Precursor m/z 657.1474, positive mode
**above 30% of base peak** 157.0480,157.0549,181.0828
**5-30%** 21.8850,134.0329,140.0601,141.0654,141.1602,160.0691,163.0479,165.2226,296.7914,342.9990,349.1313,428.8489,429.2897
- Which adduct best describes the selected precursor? [2M+H]+
- Which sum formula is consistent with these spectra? C14H14F2N2O3S
- Output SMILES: c1cc(CNc2ccc(S(N)(=O)=O)cc2)ccc1OC(F)F
- Instrument: Bruker timsTOF Pro 2
- Collision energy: 60 eV
- Collision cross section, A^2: 286.9
